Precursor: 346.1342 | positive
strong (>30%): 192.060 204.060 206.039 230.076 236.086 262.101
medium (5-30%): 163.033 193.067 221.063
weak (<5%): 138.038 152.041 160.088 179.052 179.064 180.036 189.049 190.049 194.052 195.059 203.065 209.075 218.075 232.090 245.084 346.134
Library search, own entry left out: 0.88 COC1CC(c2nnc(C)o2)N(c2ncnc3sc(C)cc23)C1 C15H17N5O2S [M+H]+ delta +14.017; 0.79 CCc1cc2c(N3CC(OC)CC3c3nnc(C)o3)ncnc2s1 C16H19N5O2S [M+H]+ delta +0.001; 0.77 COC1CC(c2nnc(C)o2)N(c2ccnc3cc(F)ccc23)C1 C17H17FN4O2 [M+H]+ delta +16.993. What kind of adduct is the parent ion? [M+H]+. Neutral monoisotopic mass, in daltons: 345.1259. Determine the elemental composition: C16H19N5O2S. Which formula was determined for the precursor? C16H20N5O2S+. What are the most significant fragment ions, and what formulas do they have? 262.101 C13H16N3OS+; 236.086 C11H14N3OS+; 232.090 C12H14N3S+; 230.076 C12H12N3S+; 204.060 C10H10N3S+; 192.060 C9H10N3S+; 163.033 C8H7N2S+. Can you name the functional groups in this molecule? methoxy; pyrrolidine; thiophene; pyrimidine. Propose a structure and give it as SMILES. COC1CC(c2nnc(C)o2)N(c2nc(C)nc3scc(C)c23)C1. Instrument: Bruker timsTOF Pro 2. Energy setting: 40 eV. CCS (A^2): 179.7.
